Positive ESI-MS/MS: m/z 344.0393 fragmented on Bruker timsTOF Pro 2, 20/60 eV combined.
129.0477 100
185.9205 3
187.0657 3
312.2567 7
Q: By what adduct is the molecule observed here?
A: [M+H]+
Q: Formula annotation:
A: C14H15Cl2N3OS
Q: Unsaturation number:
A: 8
Q: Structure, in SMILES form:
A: CC(NC(=O)N(C)Cc1cscn1)c1ccc(Cl)cc1Cl
